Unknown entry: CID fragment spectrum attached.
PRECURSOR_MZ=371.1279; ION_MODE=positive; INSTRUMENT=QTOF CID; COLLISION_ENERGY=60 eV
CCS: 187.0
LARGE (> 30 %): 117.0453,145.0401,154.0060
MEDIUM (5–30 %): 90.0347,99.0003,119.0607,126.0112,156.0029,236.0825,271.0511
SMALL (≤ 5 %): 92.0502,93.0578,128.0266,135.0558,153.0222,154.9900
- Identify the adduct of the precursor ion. [M+H]+
- Proposed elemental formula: C19H19ClN4O2
- Compound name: N-{3-chloro-4-[(2-methylpropyl)carbamoyl]phenyl}-1H-pyrrolo[3,2-b]pyridine-6-carboxamide
- Annotated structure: CC(C)CNC(=O)c1ccc(NC(=O)c2cnc3cc[nH]c3c2)cc1Cl
